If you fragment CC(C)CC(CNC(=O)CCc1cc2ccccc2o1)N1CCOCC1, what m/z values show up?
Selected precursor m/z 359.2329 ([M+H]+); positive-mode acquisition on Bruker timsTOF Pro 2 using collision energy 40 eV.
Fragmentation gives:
M/Z,intensity
83.0860,15.5
88.0760,2.2
100.0759,2.8
100.1126,26.7
131.0495,100.0
145.0649,3.8
170.1543,3.9
173.0602,13.9
190.0869,7.4
202.0865,3.9
272.1645,11.0
